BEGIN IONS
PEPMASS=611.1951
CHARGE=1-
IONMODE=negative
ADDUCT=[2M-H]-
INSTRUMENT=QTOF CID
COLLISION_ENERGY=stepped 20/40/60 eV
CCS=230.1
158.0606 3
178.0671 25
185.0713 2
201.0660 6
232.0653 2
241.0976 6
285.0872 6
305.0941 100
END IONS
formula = C15H15FN2O4
name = 1-[2-fluoro-5-(2-oxopyrrolidin-1-yl)benzamido]cyclopropane-1-carboxylic acid
smiles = C1CC1(NC(=O)c1cc(N2CCCC2=O)ccc1F)C(=O)O
